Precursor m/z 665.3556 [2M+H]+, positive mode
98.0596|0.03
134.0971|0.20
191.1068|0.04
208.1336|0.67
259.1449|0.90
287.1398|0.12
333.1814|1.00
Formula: C18H24N2O4
Smiles: CCOC(=O)C(Cc1ccc(C)cc1)NC(=O)C1CCCC(=O)N1
Instrument: Bruker timsTOF Pro 2
Collision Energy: 40 eV
Ccs: 247.8
